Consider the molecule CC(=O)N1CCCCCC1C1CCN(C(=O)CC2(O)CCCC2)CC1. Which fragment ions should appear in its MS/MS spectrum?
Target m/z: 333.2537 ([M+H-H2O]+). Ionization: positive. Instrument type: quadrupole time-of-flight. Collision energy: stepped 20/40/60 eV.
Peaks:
67.055(2), 77.039(3), 79.054(9), 81.070(22), 84.081(3), 93.070(3), 95.086(5), 98.097(48), 109.065(17), 137.133(5), 140.107(10), 166.159(11), 183.186(8), 207.186(3), 208.170(4), 209.166(6), 223.179(3), 225.197(90), 251.176(25), 333.254(100)
Ion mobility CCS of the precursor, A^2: 179.2
